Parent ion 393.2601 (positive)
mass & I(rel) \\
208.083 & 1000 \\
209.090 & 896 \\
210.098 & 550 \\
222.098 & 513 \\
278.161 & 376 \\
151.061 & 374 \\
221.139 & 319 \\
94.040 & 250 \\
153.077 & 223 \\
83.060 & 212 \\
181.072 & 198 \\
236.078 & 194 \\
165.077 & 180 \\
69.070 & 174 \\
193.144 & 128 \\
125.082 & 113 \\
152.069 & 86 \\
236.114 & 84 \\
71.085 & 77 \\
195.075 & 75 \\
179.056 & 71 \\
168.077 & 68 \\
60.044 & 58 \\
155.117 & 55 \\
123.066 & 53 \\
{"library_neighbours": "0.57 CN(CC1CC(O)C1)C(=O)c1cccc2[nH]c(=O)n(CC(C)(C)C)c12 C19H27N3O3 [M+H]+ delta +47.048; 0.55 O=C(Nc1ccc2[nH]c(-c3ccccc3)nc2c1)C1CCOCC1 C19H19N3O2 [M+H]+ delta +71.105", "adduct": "[M+H]+", "formula": "C19H32N6O3", "fragments": "278.161 C13H20N5O2+, 222.098 C9H12N5O2+, 210.098 C8H12N5O2+, 209.090 C8H11N5O2+, 208.083 C8H10N5O2+, 181.072 C7H9N4O2+, 153.077 C6H9N4O+, 151.061 C6H7N4O+", "smiles": "CC(C)CCNC(=O)Cn1c(NCCC(C)C)nc2c1c(=O)n(C)c(=O)n2C", "instrument": "Orbitrap ID-X", "collision_energy": "60% (normalized)"}
